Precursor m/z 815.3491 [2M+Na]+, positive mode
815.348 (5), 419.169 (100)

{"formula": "C21H24N4O4", "rdbe": "12", "instrument": "Bruker timsTOF Pro 2", "collision_energy": "20 eV", "ccs": "276.7"}
